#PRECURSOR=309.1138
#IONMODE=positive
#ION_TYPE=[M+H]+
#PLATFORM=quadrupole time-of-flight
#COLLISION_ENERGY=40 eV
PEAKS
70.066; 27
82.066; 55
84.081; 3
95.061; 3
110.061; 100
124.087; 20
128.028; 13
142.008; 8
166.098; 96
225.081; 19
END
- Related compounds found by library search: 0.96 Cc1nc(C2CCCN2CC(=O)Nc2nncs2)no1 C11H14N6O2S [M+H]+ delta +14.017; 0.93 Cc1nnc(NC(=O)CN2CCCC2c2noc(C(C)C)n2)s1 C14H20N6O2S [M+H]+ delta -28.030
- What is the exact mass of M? 308.1055
- Candidate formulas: C8H19ClF2N4O4 (+0.8 ppm), C7H19F2N4O5P (+1.3 ppm), C12H22ClN2O3P (+2.8 ppm), C12H16N6O2S (+3.2 ppm); 49 CHNOPSFCl formulas within 10 ppm
- Which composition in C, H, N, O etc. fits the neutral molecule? C12H16N6O2S
- Fragment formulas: 225.081 C9H13N4OS+; 166.098 C8H12N3O+; 142.008 C4H4N3OS+; 128.028 C4H6N3S+; 124.087 C6H10N3+; 110.061 C6H8NO+; 82.066 C5H8N+; 70.066 C4H8N+
- RDBE: 8
- Substructure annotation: amide; tertiary amine; pyrrolidine
- Compound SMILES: Cc1nc(C2CCCN2CC(=O)Nc2nnc(C)s2)no1
- Name: 2-[2-(5-methyl-1,2,4-oxadiazol-3-yl)pyrrolidin-1-yl]-N-(5-methyl-1,3,4-thiadiazol-2-yl)acetamide
